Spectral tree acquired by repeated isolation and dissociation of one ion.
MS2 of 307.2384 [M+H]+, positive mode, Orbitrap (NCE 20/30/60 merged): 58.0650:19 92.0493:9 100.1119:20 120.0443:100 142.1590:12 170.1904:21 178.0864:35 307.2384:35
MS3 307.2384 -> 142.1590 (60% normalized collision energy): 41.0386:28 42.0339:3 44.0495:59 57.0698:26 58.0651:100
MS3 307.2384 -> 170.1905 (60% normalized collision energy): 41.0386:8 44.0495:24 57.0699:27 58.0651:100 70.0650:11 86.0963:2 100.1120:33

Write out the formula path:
C18H31N2O2+ -(C9H11NO2)-> C9H20N+
C18H31N2O2+ -(C7H7NO2)-> C11H24N+
- Which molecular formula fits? C18H30N2O2
- Any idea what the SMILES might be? c1cc(C(=O)OCCCN(CCCC)CCCC)ccc1N
- What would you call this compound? butacaine
